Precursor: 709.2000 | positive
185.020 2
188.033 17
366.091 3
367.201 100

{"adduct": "[2M+Na]+", "formula": "C18H17NO6", "precursor_ion": "C36H34N2NaO12+", "smiles": "COc1ccc(C(CC(=O)O)NC(=O)c2cccc3c2OCO3)cc1", "instrument": "Bruker timsTOF Pro 2", "collision_energy": "60 eV", "ccs": "267.3"}
